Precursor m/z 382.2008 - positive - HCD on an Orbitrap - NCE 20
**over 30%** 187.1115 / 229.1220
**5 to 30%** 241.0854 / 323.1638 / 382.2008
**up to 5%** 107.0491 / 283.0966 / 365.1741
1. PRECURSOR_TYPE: [M+NH4]+
2. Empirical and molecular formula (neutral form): C23H24O4
3. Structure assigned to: cyclofenil
4. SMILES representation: CC(=O)Oc1ccc(C(=C2CCCCC2)c2ccc(OC(C)=O)cc2)cc1
